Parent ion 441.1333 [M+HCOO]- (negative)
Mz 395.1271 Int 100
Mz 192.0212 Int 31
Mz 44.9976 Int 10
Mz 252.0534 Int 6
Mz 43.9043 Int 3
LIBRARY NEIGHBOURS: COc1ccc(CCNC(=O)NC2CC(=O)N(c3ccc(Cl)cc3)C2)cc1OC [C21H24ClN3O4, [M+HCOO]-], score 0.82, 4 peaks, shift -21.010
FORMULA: C21H21ClN4O2
NEUTRAL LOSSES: CH2O2 (formic acid from the adduct) to 395.1271
SMILES: Cc1cc2cc(CNC(=O)NC3CC(=O)N(c4ccc(Cl)cc4)C3)ccc2[nH]1
INSTRUMENT: Orbitrap ID-X
COLLISION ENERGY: NCE 20
